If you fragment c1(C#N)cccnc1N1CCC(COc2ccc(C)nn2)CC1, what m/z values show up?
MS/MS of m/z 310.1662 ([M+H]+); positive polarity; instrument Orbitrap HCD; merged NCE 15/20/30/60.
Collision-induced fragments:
> 200.118 999 C12H14N3+
> 69.069 134 C5H9+
> 132.055 111 C7H6N3+
> 183.091 71 C12H11N2+
> 146.071 46 C8H8N3+
> 168.068 32 C11H8N2+
> 41.038 28 C3H5+
> 130.039 23 C7H4N3+
> 105.044 21 C6H5N2+
